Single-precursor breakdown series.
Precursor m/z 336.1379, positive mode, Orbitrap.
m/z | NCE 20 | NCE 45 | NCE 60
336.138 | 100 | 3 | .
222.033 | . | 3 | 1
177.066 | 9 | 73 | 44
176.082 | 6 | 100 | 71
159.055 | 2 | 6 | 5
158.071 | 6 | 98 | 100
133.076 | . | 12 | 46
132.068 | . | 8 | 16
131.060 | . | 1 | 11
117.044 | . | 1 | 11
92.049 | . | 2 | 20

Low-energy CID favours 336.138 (C16H22N3O3S+), whereas high-energy CID favours 158.071 (C9H8N3+).
{"adduct": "[M+H]+", "fragments": "176.082 C9H10N3O+; 158.071 C9H8N3+; 133.076 C8H9N2+; 132.068 C8H8N2+; 131.060 C8H7N2+; 117.044 C7H5N2+", "formula": "C16H21N3O3S", "smiles": "Cn1cnc2cc(C(=O)NS(=O)(=O)CC3CCCCC3)ccc21"}
